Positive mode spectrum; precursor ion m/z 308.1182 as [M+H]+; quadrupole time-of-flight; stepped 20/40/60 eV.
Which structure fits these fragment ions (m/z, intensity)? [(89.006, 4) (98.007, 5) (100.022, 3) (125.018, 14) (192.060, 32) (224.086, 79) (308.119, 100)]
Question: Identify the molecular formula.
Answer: C13H17N5O2S
Question: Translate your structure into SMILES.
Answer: COC1CC(c2nnc(C)o2)N(c2nc(C3CC3)ns2)C1
Question: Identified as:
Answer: 2-[(2R,4S)-1-(3-cyclopropyl-1,2,4-thiadiazol-5-yl)-4-methoxypyrrolidin-2-yl]-5-methyl-1,3,4-oxadiazole
